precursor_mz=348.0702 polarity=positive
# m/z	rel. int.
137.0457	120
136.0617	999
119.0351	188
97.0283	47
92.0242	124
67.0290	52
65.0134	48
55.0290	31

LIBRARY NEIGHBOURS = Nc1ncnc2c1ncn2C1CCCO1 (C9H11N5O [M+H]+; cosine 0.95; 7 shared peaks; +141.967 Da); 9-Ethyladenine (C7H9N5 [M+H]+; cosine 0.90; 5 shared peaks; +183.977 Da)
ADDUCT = [M+H]+
CANDIDATE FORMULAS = C15H8F3N5O2 (-0.2 ppm), C10H14N5O7P (-0.5 ppm), C11H14ClN5O6 (-1.0 ppm), C12H18ClN5OS2 (-3.5 ppm); 51 CHNOPSFCl formulas within 5 ppm
FORMULA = C10H14N5O7P
NP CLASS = Carbohydrates > Nucleosides > Purine nucleos(t)ides
SMILES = c12ncn(C3OC(COP(=O)(O)O)C(O)C3O)c1ncnc2N
NAME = 5'-adenylic acid
INSTRUMENT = Orbitrap ID-X, MSn scans merged into one pseudo-MS2
COLLISION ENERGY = NCE 20/30/40/60 merged
